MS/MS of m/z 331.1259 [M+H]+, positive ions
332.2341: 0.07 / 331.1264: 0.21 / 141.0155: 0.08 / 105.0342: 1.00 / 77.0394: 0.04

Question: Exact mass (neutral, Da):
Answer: 330.1180
Question: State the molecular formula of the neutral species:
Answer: C18H16F2N2O2
Question: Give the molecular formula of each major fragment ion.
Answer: 141.0155 C7H3F2O+
Question: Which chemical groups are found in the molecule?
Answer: amide, benzene ring, piperazine, aryl fluoride
Question: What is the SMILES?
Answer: O=C(c1ccccc1)N1CCN(C(=O)c2ccc(F)cc2F)CC1
Question: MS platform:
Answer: Bruker timsTOF Pro 2
Question: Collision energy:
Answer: 20 eV
Question: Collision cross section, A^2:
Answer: 176.5
